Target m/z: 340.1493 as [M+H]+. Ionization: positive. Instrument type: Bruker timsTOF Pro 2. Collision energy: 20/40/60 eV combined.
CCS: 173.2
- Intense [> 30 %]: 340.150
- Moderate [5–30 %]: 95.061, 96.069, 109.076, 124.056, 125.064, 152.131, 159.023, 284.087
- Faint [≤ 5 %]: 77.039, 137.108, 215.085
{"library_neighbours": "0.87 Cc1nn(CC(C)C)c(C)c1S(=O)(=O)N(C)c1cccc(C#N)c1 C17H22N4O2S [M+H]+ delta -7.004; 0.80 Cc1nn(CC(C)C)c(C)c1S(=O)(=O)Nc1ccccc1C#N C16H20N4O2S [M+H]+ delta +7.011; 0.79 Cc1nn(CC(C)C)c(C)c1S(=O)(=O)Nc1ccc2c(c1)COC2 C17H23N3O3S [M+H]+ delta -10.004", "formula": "C16H22FN3O2S", "neutral_losses": "C4H8 (butene) to 284.087", "smiles": "Cc1nn(CC(C)C)c(C)c1S(=O)(=O)N(C)c1ccccc1F"}
